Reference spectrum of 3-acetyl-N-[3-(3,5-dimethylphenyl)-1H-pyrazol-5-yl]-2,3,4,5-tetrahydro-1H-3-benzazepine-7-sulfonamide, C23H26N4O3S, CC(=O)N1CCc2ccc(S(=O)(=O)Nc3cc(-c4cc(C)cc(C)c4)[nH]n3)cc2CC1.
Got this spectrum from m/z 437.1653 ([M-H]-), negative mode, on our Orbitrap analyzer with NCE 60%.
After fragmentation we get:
MZ & Intensity & assignment \\
63.9619 & 16 & O2S- \\
117.0705 & 10 & C9H9- \\
188.1073 & 100 & C12H14NO- \\
204.1023 & 11 &  \\
252.0693 & 20 & C12H14NO3S- \\
